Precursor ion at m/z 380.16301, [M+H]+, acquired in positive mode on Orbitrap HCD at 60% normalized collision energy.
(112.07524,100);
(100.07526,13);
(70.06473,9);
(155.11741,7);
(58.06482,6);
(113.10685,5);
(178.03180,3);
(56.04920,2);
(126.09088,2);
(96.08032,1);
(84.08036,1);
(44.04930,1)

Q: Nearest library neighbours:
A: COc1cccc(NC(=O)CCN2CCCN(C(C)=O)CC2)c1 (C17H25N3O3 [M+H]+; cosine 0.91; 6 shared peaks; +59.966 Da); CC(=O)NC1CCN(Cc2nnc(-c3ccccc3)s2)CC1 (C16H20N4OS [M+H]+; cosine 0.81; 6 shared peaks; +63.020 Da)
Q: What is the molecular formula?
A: C18H25N3O4S
Q: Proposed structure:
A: CC(=O)N1CCCN(CC(=O)Nc2sc3c(c2C(=O)OC)CCC3)CC1
